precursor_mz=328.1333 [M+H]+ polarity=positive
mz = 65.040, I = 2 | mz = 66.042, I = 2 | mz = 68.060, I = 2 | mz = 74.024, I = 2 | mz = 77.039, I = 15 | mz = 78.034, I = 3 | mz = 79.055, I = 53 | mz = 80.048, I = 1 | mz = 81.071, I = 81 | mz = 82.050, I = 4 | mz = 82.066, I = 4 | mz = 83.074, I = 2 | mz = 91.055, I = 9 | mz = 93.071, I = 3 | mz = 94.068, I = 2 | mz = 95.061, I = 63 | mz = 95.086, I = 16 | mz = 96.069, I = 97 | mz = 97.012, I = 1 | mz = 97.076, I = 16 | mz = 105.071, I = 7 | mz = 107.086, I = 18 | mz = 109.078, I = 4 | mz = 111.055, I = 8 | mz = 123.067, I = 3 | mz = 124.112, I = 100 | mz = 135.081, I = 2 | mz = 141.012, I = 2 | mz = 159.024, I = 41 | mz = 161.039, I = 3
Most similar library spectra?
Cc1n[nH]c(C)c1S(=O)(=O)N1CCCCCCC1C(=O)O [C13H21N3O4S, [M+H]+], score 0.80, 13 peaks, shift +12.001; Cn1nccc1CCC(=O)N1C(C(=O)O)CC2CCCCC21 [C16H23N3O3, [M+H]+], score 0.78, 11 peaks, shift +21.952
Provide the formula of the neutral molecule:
C14H21N3O4S
Product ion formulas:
124.112 C8H14N+, 96.069 C5H8N2+, 95.061 C5H7N2+, 81.071 C6H9+, 79.055 C6H7+
Suggested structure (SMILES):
Cc1n[nH]c(C)c1S(=O)(=O)N1C(C(=O)O)CC2CCCCC21
Instrument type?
Bruker timsTOF Pro 2
CE:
60 eV
CCS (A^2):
173.4
